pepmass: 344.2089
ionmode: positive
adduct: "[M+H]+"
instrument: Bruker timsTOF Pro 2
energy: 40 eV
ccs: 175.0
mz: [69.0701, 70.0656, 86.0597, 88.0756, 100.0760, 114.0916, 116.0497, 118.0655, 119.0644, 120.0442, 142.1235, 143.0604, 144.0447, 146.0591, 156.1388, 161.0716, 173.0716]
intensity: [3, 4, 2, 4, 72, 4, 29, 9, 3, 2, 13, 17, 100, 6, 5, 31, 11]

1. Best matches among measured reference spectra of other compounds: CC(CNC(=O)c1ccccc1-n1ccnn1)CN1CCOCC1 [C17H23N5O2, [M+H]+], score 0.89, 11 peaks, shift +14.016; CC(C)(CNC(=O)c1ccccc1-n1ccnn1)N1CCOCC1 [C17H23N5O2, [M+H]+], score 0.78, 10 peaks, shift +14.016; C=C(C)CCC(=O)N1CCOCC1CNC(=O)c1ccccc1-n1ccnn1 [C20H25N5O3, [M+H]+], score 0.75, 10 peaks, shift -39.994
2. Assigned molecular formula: C18H25N5O2
3. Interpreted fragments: 156.1388 C9H18NO+, 142.1235 C8H16NO+, 118.0655 C8H8N+, 116.0497 C8H6N+, 100.0760 C5H10NO+
4. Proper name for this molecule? N-[3-methyl-2-(morpholin-4-yl)butyl]-2-(1H-1,2,3-triazol-1-yl)benzamide
5. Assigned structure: C1COCCN1C(CNC(=O)c1ccccc1-n1ccnn1)C(C)C
